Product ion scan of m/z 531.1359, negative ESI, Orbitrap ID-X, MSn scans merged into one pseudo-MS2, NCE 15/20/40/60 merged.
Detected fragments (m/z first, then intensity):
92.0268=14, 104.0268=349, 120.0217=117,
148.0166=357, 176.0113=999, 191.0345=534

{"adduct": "[M+HCOO]-", "formula": "C21H26O13", "smiles": "COc1cc2ccc(=O)oc2cc1OC1OC(COC2OCC(O)C(O)C2O)C(O)C(O)C1O", "name": "Fabiatrin"}
